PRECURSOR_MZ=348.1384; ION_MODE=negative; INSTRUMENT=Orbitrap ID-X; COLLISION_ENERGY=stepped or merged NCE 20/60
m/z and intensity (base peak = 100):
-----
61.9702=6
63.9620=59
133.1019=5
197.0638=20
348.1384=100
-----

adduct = [M-H]-
precursor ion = C17H22N3O3S-
formula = C17H23N3O3S
groups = sulfonamide, benzene ring, pyrazole
smiles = Cc1cc(C)c(C)c(S(=O)(=O)Nc2cnn(C3CCOC3)c2)c1C
